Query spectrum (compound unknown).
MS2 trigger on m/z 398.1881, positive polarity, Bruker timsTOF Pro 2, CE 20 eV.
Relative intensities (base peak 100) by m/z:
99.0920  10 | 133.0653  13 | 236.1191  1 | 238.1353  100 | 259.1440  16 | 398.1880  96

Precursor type [M+H]+; M(neutral) = 398.1881 - 1.0073 = 397.1808 Da.
85 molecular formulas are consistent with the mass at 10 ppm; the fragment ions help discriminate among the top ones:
C22H24FN3O3 +1.6 ppm, 100%
C18H23N9S +2.8 ppm, 100%
C14H23N9O5 -3.5 ppm, 100%
Coverage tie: C22H24FN3O3 and C18H23N9S. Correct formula C22H24FN3O3, mass error +1.6 ppm, RDBE 12.
The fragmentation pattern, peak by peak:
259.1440 C15H19N2O2+, loss of C7H6FNO
238.1353 C12H17FN3O+, loss of C10H8O2
133.0653 C9H9O+, loss of C13H16FN3O2
99.0920 C5H11N2+, loss of C17H14FNO3
Cleavage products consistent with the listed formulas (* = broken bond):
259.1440 *CN1CCN(C(=O)Cc2ccc3c(c2)CCO3)CC1
238.1353 *N1CCN(CC(=O)Nc2ccc(F)cc2)CC1
133.0653 *Cc1ccc2c(c1)CCO2
99.0920 *CN1CCN(*)CC1
The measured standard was 2-{4-[2-(2,3-dihydro-1-benzofuran-5-yl)acetyl]piperazin-1-yl}-N-(4-fluorophenyl)acetamide (C22H24FN3O3), SMILES O=C(CN1CCN(C(=O)Cc2ccc3c(c2)CCO3)CC1)Nc1ccc(F)cc1.
